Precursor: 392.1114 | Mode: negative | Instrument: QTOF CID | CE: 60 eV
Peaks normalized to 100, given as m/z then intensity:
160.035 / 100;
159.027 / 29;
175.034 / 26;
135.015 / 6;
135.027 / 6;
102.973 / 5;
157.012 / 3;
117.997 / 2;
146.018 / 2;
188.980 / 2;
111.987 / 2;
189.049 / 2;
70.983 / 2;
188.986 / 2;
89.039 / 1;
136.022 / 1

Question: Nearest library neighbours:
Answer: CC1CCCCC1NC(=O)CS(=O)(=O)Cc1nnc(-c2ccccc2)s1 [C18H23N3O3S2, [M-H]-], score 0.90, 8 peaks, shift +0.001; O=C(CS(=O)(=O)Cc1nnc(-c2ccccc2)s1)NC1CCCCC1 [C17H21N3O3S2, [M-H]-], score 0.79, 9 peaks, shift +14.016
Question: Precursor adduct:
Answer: [M-H]-
Question: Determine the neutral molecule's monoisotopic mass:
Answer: 393.1181
Question: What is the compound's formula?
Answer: C18H23N3O3S2
Question: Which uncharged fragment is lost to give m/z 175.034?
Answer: C9H15NO3S
Question: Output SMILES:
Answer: CC1CCC(NC(=O)CS(=O)(=O)Cc2nnc(-c3ccccc3)s2)CC1
